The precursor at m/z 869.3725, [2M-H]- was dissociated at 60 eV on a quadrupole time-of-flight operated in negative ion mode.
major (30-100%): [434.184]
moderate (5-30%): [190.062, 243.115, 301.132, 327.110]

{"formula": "C23H25N5O4", "fragments": "434.184 C23H24N5O4-; 327.110 C16H15N4O4-; 301.132 C15H17N4O3-; 243.115 C14H15N2O2-; 190.062 C9H8N3O2-", "rdbe": "14", "smiles": "c1(NC(=O)C2(NC(=O)NCc3ccccc3)CCCC2)ccc2[nH]nc(C(=O)OC)c2c1"}
